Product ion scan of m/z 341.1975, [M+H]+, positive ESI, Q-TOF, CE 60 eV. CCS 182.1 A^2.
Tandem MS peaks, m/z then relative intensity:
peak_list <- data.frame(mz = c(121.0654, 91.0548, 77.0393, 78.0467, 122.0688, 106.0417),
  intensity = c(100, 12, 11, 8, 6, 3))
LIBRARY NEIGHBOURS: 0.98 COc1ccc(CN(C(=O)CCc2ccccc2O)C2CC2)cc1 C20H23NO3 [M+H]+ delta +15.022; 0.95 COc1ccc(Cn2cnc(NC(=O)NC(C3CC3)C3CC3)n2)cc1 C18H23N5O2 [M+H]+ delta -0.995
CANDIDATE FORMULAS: C19H24N4O2 (+0.9 ppm), C16H25FN4O3 (-2.5 ppm), C15H30ClFN2O3 (-7.9 ppm); 38 CHNOPSFCl formulas within 10 ppm
FORMULA: C19H24N4O2
DIAGNOSTIC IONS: 121.0654 = methoxybenzyl, 91.0548 = benzyl/tropylium, 77.0393 = phenyl
SMILES: COc1ccc(CN2CCCN(C(=O)c3cnc(C)cn3)CC2)cc1
